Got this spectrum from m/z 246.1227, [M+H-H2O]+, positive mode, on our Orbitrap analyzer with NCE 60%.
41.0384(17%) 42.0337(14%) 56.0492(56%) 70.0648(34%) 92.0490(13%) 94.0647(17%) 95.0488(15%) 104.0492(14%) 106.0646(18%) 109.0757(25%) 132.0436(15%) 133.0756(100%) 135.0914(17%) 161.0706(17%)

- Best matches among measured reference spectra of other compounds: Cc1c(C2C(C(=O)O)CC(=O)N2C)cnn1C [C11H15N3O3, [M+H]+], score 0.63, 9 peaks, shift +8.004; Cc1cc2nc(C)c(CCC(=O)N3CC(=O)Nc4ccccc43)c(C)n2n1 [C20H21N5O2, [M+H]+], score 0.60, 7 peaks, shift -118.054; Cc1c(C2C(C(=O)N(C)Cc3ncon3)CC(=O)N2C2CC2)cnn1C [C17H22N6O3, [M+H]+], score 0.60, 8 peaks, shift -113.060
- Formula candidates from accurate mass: C7H18N7O2P (+0.1 ppm), C8H18ClN7O (-0.6 ppm), C8H17F4N3O2 (+1.1 ppm), C11H19F2N3S (-3.0 ppm), C13H17N3O3 (-3.8 ppm); 6 CHNOPSFCl formulas within 5 ppm
- What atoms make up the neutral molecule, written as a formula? C13H17N3O3
- Annotation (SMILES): Cc1c(C2C(C(=O)O)CC(=O)N2C2CC2)cnn1C
